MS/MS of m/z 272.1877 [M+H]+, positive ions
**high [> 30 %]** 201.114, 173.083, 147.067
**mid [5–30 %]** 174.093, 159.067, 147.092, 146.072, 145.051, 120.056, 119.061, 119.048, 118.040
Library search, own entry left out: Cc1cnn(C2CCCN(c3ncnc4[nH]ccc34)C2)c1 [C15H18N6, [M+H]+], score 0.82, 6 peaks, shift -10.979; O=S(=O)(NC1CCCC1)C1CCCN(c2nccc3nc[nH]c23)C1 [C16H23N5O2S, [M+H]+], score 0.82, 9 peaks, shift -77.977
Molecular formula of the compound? C15H21N5
Which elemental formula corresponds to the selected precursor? C15H22N5+
Neutral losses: C4H9N (pyrrolidine) to 201.114
Resolved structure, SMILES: c1cn2nc(N3CCCC(N4CCCC4)C3)ccc2n1
Which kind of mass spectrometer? Bruker timsTOF Pro 2
CE: 40 eV
Collision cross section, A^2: 164.1
